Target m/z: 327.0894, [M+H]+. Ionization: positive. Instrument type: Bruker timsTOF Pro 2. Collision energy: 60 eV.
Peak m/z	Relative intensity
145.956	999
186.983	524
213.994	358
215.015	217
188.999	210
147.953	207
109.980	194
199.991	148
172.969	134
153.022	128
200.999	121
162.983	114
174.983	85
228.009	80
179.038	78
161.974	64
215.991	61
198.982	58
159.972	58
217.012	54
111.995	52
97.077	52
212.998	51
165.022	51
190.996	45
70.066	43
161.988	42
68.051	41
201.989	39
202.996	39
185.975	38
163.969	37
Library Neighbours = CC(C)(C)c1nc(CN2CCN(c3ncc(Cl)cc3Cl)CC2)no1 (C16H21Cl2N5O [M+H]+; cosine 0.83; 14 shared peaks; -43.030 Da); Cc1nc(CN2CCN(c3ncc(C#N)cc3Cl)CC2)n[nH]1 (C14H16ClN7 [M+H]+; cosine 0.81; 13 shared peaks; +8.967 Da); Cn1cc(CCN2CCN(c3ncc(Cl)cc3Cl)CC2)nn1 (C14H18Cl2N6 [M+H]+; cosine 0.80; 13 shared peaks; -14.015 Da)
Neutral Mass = 326.0813
Formula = C13H16Cl2N6
Fragments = 215.015 C9H9Cl2N2+; 213.994 C8H6Cl2N3+; 199.991 C8H6Cl2N2+; 188.999 C7H7Cl2N2+; 186.983 C7H5Cl2N2+; 172.969 C6H3Cl2N2+; 145.956 C5H2Cl2N+; 109.980 C5HClN+
Smiles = Clc1cnc(N2CCN(CCn3cncn3)CC2)c(Cl)c1
